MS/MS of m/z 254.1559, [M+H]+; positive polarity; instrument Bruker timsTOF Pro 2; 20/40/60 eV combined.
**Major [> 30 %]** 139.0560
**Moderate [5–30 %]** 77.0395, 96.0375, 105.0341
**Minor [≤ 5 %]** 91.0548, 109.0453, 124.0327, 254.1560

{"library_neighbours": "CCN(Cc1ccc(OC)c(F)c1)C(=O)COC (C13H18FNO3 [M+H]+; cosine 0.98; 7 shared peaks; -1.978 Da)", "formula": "C14H20FNO2", "precursor_ion": "C14H21FNO2+", "diagnostic_ions": "109.0453 = fluorobenzyl", "groups": "methoxy, secondary amine, benzene ring, aryl fluoride", "smiles": "COc1ccc(CNC(C)C2CCCO2)cc1F"}
